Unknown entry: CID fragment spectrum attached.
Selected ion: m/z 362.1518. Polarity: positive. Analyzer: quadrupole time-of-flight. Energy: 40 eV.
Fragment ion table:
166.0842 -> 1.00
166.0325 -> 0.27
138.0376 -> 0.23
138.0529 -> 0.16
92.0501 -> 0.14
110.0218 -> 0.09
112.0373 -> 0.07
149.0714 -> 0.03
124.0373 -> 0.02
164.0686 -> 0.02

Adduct [M+H]+ -> M = 362.1518 - 1.0073 = 361.1445 Da
78 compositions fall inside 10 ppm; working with C16H22F3N3OS (+2.6 ppm; RDBE 6).
Reading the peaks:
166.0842 C7H11F3N+, loss of C9H12N2OS
166.0325 C8H8NOS+, loss of C8H15F3N2
149.0714 C8H9N2O+, loss of C8H14F3NS
138.0529 C5H7F3N+, loss of C11H16N2OS
138.0376 C7H8NS+, loss of C9H15F3N2O
112.0373 C3H5F3N+, loss of C13H18N2OS
110.0218 C3H3F3N+, loss of C13H20N2OS
Fragment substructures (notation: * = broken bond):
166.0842 *C1CCN(CC(F)(F)F)CC1
166.0325 *C(=O)c1ncccc1CSC
149.0714 *Cc1cccnc1C(=O)N(*)C
138.0376 *c1ncccc1CSC
All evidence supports C16H22F3N3OS with the connectivity CSCc1cccnc1C(=O)N(C)C1CCN(CC(F)(F)F)CC1.
